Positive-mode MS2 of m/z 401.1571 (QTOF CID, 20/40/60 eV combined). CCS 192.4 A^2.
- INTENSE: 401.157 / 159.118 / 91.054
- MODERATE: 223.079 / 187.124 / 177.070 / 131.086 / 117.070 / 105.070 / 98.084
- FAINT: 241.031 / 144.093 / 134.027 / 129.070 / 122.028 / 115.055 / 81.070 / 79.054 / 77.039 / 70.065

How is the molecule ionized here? [M+H]+. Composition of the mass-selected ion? C18H29N2O4S2+. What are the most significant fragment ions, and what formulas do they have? 223.079 C12H15O2S+; 159.118 C12H15+; 117.070 C9H9+; 98.084 C5H10N2+; 91.054 C7H7+. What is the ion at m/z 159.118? C12H15+. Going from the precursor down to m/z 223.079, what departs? C6H14N2O2S. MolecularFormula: C18H28N2O4S2. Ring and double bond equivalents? 6. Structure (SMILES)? CS(=O)(=O)N1CCCN(S(=O)(=O)c2ccc(C3CCCCC3)cc2)CC1.
